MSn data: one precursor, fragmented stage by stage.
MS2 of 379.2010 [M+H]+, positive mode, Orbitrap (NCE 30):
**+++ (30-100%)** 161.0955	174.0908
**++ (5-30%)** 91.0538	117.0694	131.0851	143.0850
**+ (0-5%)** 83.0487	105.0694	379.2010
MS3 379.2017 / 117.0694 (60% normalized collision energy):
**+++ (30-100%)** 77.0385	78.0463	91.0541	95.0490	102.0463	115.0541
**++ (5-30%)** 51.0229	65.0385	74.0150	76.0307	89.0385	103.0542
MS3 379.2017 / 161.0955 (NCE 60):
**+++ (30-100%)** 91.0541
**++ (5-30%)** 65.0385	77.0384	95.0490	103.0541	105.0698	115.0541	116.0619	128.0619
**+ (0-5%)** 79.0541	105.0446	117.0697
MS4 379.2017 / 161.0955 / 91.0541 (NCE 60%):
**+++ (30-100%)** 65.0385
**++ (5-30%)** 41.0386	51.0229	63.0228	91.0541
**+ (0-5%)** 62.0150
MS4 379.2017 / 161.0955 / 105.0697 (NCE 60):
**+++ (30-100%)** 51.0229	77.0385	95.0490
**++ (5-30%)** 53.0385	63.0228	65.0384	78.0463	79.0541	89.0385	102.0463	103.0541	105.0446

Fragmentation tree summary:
C23H27N2O3+, minus C14H18N2O3 gives C9H9+
C23H27N2O3+, minus C12H14N2O2 gives C11H13O+, minus C4H6O gives C7H7+
C23H27N2O3+, minus C12H14N2O2 gives C11H13O+, minus C3H4O gives C8H9+
formula	C23H26N2O3
class	Organoheterocyclic compounds > Indoles and derivatives > Indoles
smiles	COc1ccc2[nH]cc(CCNC(=O)C3(c4ccccc4)CCOCC3)c2c1
